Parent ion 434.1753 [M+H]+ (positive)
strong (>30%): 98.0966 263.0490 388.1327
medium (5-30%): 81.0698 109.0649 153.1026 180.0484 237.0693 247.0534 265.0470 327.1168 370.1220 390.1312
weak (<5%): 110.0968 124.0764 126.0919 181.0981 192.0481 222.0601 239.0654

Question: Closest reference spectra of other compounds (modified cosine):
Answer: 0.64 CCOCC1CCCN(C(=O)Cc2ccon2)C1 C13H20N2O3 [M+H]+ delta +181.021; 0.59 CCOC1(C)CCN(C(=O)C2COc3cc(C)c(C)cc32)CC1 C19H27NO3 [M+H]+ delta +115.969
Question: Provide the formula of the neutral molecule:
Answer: C21H27N3O5S
Question: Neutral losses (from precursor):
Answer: C2H6O (ethanol) to 388.1327
Question: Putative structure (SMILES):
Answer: CCOC(=O)c1c(NC(=O)CN2C(=O)NC3(CCCCC3)C2=O)sc2c1CCCC2
Question: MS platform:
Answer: Bruker timsTOF Pro 2
Question: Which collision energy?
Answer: 40 eV
Question: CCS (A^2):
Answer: 211.7
